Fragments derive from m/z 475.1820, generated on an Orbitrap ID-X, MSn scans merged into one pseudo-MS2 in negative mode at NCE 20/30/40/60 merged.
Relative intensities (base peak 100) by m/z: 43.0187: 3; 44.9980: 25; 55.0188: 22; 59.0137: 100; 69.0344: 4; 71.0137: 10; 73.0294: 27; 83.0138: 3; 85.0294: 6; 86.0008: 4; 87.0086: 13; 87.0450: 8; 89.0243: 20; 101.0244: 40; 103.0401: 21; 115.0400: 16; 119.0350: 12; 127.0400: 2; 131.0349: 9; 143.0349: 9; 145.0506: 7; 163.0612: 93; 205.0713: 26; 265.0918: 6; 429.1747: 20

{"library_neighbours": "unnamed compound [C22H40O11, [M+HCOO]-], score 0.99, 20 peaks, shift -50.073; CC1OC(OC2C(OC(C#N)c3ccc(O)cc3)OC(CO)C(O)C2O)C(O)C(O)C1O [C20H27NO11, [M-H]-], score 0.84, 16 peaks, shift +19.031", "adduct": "[M+HCOO]-", "candidate_formulas": "C20H30O10 (-0.2 ppm), C23H33Cl2FO2 (-0.9 ppm), C19H31ClF4N2S (+1.2 ppm), C12H28F2N10OS2 (-4.4 ppm); 75 CHNOPSFCl formulas within 5 ppm", "formula": "C20H30O10", "fragments": "205.0713 C8H13O6-, 163.0612 C6H11O5-, 101.0244 C4H5O3-, 73.0294 C3H5O2-, 59.0137 C2H3O2-", "diagnostic_ions": "59.0137 = acetate or sugar cross-ring ion", "rdbe": "6", "class": "Carbohydrates and carbohydrate conjugates", "np_class": "Shikimates and Phenylpropanoids; Phenylethanoids (C6-C2)", "name": "2-Phenylethyl D-rutinoside", "smiles": "CC1OC(OCC2OC(OCCc3ccccc3)C(O)C(O)C2O)C(O)C(O)C1O"}
